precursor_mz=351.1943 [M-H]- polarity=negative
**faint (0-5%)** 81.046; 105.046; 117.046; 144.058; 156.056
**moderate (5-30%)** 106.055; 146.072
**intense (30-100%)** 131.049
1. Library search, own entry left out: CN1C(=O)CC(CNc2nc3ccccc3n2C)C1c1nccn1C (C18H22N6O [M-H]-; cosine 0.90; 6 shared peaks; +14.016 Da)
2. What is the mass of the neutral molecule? 352.2012
3. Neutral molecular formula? C19H24N6O
4. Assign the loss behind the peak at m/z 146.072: C11H15N3O
5. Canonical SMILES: Cn1ccnc1C1C(CNc2nc3ccccc3n2C)CC(=O)N1CC
6. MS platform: Bruker timsTOF Pro 2
7. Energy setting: 60 eV
8. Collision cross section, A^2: 183.7
